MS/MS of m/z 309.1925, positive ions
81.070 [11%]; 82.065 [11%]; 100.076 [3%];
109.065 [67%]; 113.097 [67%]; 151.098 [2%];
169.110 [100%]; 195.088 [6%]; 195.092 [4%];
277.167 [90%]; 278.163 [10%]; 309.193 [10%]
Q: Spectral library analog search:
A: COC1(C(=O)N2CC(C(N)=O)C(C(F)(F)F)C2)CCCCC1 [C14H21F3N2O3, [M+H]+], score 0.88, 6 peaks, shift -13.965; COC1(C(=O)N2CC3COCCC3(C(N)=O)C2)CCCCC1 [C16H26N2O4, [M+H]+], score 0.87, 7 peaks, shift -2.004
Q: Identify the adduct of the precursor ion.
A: [M+H]+
Q: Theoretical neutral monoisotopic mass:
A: 308.1848
Q: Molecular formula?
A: C15H24N4O3
Q: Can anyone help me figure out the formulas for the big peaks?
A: 277.167 C14H21N4O2+; 169.110 C7H13N4O+; 113.097 C7H13O+; 109.065 C7H9O+; 81.070 C6H9+
Q: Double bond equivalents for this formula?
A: 6
Q: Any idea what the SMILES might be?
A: COC1(C(=O)N2CCC(O)(Cn3ccnn3)C2)CCCCC1
Q: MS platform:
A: Bruker timsTOF Pro 2
Q: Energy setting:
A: 20 eV
Q: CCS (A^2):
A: 170.3
